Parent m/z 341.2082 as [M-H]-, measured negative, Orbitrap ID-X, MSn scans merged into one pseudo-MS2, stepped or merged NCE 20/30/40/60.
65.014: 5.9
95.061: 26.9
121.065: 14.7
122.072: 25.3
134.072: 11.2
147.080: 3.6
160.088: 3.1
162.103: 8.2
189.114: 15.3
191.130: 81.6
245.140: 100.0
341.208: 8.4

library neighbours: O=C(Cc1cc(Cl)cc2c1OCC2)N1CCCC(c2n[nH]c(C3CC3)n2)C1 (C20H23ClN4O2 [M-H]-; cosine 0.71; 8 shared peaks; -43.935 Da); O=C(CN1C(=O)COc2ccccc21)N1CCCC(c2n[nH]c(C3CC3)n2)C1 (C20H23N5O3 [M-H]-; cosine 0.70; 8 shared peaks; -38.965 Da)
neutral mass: 342.2168
formula: C18H26N6O
precursor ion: C18H25N6O-
rdbe: 9
smiles: n1c(C2CCCN(C(=O)CCn3nc(C)cc3C)C2)n[nH]c1C1CC1
name: 1-[3-(5-CYCLOPROPYL-4H-1,2,4-TRIAZOL-3-YL)PIPERIDIN-1-YL]-3-(3,5-DIMETHYL-1H-PYRAZOL-1-YL)PROPAN-1-ONE
